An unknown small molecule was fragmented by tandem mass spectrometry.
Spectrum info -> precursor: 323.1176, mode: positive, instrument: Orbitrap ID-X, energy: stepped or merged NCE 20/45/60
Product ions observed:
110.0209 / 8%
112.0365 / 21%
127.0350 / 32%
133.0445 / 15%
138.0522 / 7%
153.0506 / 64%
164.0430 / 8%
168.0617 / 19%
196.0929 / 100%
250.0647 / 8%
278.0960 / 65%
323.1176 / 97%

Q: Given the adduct [M+H]+, what is the neutral mass? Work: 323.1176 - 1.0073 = 322.1103 Da.
Against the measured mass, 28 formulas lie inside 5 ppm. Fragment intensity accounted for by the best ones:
C12H12F2N8O +0.3 ppm, 100%
C14H15F5N2O -0.4 ppm, 100%
C9H13F3N8O2 -3.2 ppm, 98%
Fragment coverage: C14H15F5N2O equals C12H12F2N8O. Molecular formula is C14H15F5N2O (-0.4 ppm, RDBE 6).
Product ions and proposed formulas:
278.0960 C13H13F5N+, loss of formamide (or NH3 + CO) (CH3NO)
250.0647 C11H9F5N+, loss of C3H7NO
196.0929 C11H12F2N+, loss of C3H4F3NO
168.0617 C9H8F2N+, loss of C5H8F3NO
153.0506 C9H7F2+, loss of C5H9F3N2O
133.0445 C9H6F+, loss of C5H10F4N2O
127.0350 C7H5F2+, loss of C7H11F3N2O
112.0365 C3H5F3N+, loss of C11H11F2NO
110.0209 C3H3F3N+, loss of C11H13F2NO
Q: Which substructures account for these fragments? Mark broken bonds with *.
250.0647 *CC(CN(*)CC(F)(F)F)c1cccc(F)c1F
196.0929 *CC(CCC(*)N)c1cccc(F)c1F
127.0350 *C(*)c1cccc(F)c1F
112.0365 *CN(*)CC(F)(F)F
Best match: (3R,6S)-3-Amino-6-(2,3-difluorophenyl)-1-(2,2,2-trifluoroethyl)azepan-2-one (C14H15F5N2O), SMILES c1(F)c(F)cccc1C1CCC(N)C(=O)N(CC(F)(F)F)C1
Isomeric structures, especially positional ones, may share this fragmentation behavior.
